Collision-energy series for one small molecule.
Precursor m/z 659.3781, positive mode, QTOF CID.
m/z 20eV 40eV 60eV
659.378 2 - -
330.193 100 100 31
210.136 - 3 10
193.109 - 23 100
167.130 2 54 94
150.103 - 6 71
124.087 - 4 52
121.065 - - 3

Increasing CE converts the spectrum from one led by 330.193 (C17H24N5O2+) to one led by 193.109 (C9H13N4O+).
Question: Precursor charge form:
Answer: [2M+H]+
Question: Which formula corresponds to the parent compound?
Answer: C17H23N5O2
Question: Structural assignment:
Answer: CC(NC(=O)NC(C)c1nnc2n1CCCC2)c1cccc(O)c1
Question: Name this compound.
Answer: 1-[(1S)-1-(3-hydroxyphenyl)ethyl]-3-(1-{5H,6H,7H,8H-[1,2,4]triazolo[4,3-a]pyridin-3-yl}ethyl)urea
